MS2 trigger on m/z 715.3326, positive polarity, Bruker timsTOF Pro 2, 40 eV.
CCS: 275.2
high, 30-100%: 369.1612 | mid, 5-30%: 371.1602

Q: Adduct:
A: [2M+Na]+
Q: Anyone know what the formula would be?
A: C19H26N2O2S
